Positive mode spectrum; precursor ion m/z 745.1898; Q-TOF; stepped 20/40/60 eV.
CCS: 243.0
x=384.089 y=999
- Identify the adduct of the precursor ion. [2M+Na]+
- Deduce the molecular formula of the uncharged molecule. C18H17ClFN3O2
